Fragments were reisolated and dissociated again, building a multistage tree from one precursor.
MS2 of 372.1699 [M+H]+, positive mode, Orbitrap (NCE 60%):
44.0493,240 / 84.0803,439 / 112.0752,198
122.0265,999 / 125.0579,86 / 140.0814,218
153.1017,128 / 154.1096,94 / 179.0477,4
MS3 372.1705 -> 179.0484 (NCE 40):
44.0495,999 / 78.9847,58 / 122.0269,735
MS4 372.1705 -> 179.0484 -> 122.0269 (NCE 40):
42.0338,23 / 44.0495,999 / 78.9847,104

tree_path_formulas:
C15H26N5O4S+ -(C10H15N3O)-> C5H11N2O3S+ -(C2H3NO)-> C3H8NO2S+
- What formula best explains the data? C15H25N5O4S
- Resolved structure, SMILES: CN(C)c1nccnc1OC1CCCN(C(=O)CN(C)S(C)(=O)=O)C1
